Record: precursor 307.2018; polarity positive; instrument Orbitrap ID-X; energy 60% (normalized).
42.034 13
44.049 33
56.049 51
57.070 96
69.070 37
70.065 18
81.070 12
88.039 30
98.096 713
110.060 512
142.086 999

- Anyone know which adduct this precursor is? [M+H]+
- Top-ranked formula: C17H26N2O3
- State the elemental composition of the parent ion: C17H27N2O3+
- Precursor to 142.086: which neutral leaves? C10H15NO
- Structurally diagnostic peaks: 57.070 = butyl cation
- Contained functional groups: carbamate, pyridine, piperidine
- Molecular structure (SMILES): Cc1cnccc1OCC1CCN(C(=O)OC(C)(C)C)CC1
- Proposed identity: tert-butyl 4-{[(3-methylpyridin-4-yl)oxy]methyl}piperidine-1-carboxylate
